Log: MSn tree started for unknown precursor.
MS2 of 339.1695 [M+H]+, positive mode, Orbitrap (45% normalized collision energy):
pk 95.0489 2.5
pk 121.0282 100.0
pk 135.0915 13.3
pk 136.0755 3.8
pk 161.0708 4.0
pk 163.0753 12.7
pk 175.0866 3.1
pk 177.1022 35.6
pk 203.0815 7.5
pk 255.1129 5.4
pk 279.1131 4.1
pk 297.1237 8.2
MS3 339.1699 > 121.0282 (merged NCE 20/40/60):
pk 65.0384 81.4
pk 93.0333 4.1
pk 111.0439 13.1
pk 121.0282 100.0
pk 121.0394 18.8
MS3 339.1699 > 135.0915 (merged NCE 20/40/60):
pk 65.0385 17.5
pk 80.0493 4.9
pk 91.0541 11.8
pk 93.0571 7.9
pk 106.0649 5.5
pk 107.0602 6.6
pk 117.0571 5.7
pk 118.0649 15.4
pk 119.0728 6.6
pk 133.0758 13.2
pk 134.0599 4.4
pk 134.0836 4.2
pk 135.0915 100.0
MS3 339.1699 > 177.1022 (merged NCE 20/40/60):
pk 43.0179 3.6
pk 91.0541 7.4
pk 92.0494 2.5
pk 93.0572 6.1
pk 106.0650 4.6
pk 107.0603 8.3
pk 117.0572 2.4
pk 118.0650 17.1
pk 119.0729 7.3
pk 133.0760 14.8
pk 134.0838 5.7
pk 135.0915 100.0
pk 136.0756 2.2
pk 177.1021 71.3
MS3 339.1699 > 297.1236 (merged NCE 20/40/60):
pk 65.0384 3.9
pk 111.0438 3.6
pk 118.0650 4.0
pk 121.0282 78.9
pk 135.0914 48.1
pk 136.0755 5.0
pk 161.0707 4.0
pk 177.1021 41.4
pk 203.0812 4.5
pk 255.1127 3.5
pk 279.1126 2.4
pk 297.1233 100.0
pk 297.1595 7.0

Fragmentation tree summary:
C20H23N2O3+ -(C13H18N2O)-> C7H5O2+
C20H23N2O3+ -(C12H12O3)-> C8H11N2+
C20H23N2O3+ -(C10H10O2)-> C10H13N2O+
C20H23N2O3+ -(C3H6)-> C17H17N2O3+
FORMULA	C20H22N2O3
SMILES	CC(=O)N1CCc2ccc(NC(=O)c3ccc(OC(C)C)cc3)cc21
NAME	N-(1-acetyl-2,3-dihydro-1H-indol-6-yl)-4-(propan-2-yloxy)benzamide
